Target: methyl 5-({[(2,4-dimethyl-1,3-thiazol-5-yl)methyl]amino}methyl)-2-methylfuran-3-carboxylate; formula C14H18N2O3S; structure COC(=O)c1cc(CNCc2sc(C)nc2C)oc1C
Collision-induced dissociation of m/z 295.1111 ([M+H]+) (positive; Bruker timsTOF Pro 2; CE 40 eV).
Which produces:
m/z|rel. int.|Ion
73.0108|13|
85.0105|3|
114.0376|100|C5H8NS+
116.0334|6|
121.0288|15|C7H5O2+
126.0378|20|C6H8NS+
153.0548|12|C8H9O3+
Collision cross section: 159.4
